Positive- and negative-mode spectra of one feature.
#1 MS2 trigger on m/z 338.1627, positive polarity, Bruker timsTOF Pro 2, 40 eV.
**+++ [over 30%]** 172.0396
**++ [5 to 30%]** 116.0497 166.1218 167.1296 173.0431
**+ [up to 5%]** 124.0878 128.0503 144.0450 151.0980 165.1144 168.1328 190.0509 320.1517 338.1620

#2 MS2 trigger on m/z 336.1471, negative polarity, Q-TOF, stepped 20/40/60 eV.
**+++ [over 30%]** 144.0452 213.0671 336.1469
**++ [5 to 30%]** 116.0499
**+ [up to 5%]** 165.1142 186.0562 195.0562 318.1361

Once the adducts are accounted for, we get 337.1554 from 338.1627 as [M+H]+; 337.1544 from 336.1471 as [M-H]-.
{"formula": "C18H19N5O2", "fragments": "from the [M+H]+ precursor, 172.0396 C10H6NO2+; 167.1296 C8H15N4+; 128.0503 C9H6N+; 124.0878 C6H10N3+; 116.0497 C8H6N+", "smiles": "CC(C)c1nnc2n1CCN(C(=O)c1cc3ccccc3[nH]c1=O)C2"}
